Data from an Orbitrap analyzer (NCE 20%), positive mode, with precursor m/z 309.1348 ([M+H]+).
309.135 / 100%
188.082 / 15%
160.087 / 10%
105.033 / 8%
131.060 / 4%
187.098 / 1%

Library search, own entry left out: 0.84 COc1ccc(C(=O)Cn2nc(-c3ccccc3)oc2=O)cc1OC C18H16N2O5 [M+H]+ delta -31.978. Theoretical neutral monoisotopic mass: 308.1273. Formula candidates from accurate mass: C9H18ClFN8O (-0.3 ppm), C17H16N4O2 (+0.6 ppm), C17H24OS2 (+2.2 ppm), C12H19F3N4S (-2.4 ppm); 19 CHNOPSFCl formulas within 5 ppm. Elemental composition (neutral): C17H16N4O2. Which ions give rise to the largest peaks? 188.082 C10H10N3O+; 160.087 C9H10N3+; 131.060 C8H7N2+; 105.033 C7H5O+. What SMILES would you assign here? NC(=O)Cn1c(CNC(=O)c2ccccc2)nc2ccccc21.
